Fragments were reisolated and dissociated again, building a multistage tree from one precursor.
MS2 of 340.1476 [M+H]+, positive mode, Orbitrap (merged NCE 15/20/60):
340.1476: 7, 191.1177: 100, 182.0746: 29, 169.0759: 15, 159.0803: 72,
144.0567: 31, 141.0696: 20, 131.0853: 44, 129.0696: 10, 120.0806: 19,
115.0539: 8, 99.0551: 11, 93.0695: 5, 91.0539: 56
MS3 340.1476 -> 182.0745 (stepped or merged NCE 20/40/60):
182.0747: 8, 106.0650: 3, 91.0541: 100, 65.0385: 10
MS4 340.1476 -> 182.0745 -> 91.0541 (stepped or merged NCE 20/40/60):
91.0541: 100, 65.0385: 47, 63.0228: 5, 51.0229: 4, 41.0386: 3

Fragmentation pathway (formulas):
C19H22N3OS+ -(C11H10O)-> C8H12N3S+ -(CH5N3S)-> C7H7+
Empirical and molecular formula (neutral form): C19H21N3OS. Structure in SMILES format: Cc1ccc(C2CC2C(=O)NNC(=S)NCc2ccccc2)cc1. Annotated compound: N-benzyl-2-{[2-(4-methylphenyl)cyclopropyl]carbonyl}hydrazinecarbothioamide.
